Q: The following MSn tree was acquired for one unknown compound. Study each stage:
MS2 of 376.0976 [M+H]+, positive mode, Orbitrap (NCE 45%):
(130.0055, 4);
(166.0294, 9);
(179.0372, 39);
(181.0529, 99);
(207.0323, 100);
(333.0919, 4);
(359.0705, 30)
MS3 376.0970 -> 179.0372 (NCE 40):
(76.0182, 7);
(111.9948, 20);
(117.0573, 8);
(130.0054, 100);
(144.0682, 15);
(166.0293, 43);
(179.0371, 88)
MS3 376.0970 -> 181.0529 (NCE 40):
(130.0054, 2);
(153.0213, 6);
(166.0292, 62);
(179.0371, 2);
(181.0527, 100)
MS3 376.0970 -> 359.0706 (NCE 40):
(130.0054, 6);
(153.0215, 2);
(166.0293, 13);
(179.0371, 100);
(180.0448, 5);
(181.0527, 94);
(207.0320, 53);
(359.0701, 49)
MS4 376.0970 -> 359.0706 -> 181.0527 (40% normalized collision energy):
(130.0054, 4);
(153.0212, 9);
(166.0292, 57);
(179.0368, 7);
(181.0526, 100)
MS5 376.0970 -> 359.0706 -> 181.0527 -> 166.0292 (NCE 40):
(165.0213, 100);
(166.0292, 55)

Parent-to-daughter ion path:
C17H16ClFN5O2+ -(C8H8FN3O2)-> C9H8ClN2+
C17H16ClFN5O2+ -(C8H6FN3O2)-> C9H10ClN2+
C17H16ClFN5O2+ -(H3N)-> C17H13ClFN4O2+ -(C8H3FN2O2)-> C9H10ClN2+ -(CH3)-> C8H7ClN2+
Q: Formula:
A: C17H15ClFN5O2
Q: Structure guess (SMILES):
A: CCc1nc2ccc(Cl)cn2c1C(=O)Nc1ccc(F)c(NC(N)=O)c1
